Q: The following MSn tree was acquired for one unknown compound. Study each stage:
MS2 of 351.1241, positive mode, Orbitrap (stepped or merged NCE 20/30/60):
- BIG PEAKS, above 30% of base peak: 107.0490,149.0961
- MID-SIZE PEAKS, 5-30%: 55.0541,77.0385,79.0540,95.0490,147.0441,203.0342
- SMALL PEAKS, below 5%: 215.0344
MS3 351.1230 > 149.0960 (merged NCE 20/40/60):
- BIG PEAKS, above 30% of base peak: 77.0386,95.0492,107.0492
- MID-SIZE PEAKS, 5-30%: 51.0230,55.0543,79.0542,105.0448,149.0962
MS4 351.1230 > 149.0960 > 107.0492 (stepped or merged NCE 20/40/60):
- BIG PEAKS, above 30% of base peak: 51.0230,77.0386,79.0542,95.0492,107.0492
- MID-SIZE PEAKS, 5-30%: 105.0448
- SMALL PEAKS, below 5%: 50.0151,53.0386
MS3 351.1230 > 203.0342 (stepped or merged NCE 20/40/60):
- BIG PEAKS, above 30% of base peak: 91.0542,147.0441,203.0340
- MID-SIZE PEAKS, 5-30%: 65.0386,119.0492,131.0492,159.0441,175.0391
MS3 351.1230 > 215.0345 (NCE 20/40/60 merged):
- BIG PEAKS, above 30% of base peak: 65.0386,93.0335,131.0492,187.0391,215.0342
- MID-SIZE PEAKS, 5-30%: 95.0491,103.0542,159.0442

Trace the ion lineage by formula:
C21H19O5+ -(C11H6O4)-> C10H13O+ -(C3H6)-> C7H7O+
C21H19O5+ -(C10H12O)-> C11H7O4+
C21H19O5+ -(C9H12O)-> C12H7O4+
Q: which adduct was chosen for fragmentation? [M+H]+
Which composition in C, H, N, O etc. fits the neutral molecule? C21H18O5
Translate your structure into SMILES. O=c1ccc2c(OCCCCOc3ccccc3)c3ccoc3cc2o1
So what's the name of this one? 5-(4-Phenoxybutoxy)psoralen
